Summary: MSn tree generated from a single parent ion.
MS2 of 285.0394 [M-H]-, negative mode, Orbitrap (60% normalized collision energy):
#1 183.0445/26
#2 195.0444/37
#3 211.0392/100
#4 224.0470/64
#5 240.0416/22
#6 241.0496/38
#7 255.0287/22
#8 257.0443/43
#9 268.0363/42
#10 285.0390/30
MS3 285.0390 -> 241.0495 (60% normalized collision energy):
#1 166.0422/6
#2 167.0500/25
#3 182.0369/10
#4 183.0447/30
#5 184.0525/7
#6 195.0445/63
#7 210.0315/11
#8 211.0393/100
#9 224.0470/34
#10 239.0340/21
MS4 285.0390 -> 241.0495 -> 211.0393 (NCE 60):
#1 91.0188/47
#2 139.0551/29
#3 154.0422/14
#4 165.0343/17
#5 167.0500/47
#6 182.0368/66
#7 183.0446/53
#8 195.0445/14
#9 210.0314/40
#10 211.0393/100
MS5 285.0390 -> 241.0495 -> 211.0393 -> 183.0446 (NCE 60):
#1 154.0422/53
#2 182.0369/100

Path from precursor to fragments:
C15H9O6- -(CO2)-> C14H9O4- -(CH2O)-> C13H7O3- -(CO)-> C12H7O2-
- Determine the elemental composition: C15H10O6
- Anyone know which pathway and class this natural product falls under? Polyketides > Polycyclic aromatic polyketides > Anthraquinones and anthrones
- Deduced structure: O=C1c2cc(O)cc(O)c2C(=O)c2c(O)cc(CO)cc21
- Identify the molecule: Citreorosein
- Natural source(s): Hamigera avellanea, Rumex nepalensis, Rumex cristatus, Rumex acetosella and others
